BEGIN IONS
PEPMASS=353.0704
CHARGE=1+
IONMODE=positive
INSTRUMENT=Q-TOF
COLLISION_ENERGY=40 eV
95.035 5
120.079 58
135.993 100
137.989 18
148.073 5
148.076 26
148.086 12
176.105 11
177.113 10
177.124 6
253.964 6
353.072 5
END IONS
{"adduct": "[M+Na]+", "formula": "C14H19ClN2O3S", "precursor_ion": "C14H19ClN2NaO3S+", "fragments": "148.086 C8H13NaO+, 135.993 C5H4ClNNa+, 120.079 C6H11NNa+", "smiles": "CC(C(=O)NC1CCCCC1)S(=O)(=O)c1ncccc1Cl"}
